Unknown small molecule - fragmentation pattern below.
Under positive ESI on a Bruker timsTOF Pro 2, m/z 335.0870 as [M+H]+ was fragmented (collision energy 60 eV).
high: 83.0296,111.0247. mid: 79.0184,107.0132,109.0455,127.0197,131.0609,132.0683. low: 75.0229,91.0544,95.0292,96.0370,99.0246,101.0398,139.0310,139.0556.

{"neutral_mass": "334.0787", "diagnostic_ions": "109.0455 = fluorobenzyl", "formula": "C16H15FN2O3S", "rdbe": "10", "name": "1-(3-ethoxy-4-fluorobenzenesulfonyl)-2-methyl-1H-1,3-benzodiazole", "smiles": "CCOc1cc(S(=O)(=O)n2c(C)nc3ccccc32)ccc1F"}
